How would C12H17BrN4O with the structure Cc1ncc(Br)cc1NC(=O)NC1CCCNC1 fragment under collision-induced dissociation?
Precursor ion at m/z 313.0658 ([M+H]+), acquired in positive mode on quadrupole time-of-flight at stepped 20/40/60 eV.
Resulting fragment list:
m/z  Abund  assignment
84.0813  100  C5H10N+
101.1080  68  C5H13N2+
127.0875  5  C6H11N2O+
134.0483  3  C7H6N2O+
169.9606  2  C6H5BrN+
186.9872  4  C6H8BrN2+
212.9661  40  C7H6BrN2O+
313.0661  86  C12H18BrN4O+
